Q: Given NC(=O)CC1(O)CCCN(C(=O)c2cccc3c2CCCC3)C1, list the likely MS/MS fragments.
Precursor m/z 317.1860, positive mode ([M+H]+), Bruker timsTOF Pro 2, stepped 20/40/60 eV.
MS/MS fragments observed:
| m/z | rel. int. | ion |
|---|---|---|
| 159.081 | 100 | C11H11O+ |
| 131.086 | 57 | C10H11+ |
| 91.055 | 37 | C7H7+ |
| 317.187 | 22 | C18H25N2O3+ |
| 141.103 | 16 | C7H13N2O+ |
| 116.062 | 10 | C9H8+ |
| 129.070 | 8 | C10H9+ |
| 96.081 | 5 | C6H10N+ |
| 299.175 | 5 | C18H23N2O2+ |
| 115.055 | 4 | C9H7+ |
| 282.149 | 3 | C18H20NO2+ |
| 82.065 | 2 | C5H8N+ |
